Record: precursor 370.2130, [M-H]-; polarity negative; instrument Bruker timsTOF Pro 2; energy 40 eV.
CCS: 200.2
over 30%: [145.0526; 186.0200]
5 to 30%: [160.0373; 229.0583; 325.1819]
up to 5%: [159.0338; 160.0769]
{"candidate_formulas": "C21H29N3O3 (-1.7 ppm), C21H32ClF2N (+3.1 ppm), C14H35ClN5O2P (-3.8 ppm), C15H31F2N3O5 (-7.8 ppm); 42 CHNOPSFCl formulas within 10 ppm", "formula": "C21H29N3O3", "smiles": "COc1cccc2[nH]cc(CC(=O)NC3CCN(CC4CCOC4)CC3)c12"}
